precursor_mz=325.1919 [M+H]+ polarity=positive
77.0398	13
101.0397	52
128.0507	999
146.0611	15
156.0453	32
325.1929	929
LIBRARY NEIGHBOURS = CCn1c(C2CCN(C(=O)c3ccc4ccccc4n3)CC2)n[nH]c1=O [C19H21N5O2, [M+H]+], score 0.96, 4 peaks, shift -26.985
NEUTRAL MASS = 324.1838
FORMULA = C20H24N2O2
RDBE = 10
NAME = 1-[4-(oxan-4-yl)piperidine-1-carbonyl]isoquinoline
SMILES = O=C(c1nccc2ccccc12)N1CCC(C2CCOCC2)CC1
INSTRUMENT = Bruker timsTOF Pro 2
COLLISION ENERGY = 20/40/60 eV combined
CCS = 184.8
